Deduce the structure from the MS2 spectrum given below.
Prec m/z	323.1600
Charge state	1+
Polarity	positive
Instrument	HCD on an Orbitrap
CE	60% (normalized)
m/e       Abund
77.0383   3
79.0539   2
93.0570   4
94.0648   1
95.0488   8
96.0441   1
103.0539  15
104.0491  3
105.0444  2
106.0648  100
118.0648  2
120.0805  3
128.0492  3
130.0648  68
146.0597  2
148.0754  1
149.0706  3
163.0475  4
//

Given [M+H]+, one obtains M = 323.1600 - 1.0073 = 322.1527 Da.
Elemental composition C17H18N6O (-4.6 ppm, RDBE 12), picked from 19 formulas within 5 ppm.
Working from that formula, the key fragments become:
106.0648 C7H8N+, loss of C10H11N5O
93.0570 C6H7N+, loss of C11H12N5O
Hence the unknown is O=C(NCCc1ccncc1)NCc1cn(-c2ccccc2)nn1, corresponding to C17H18N6O.
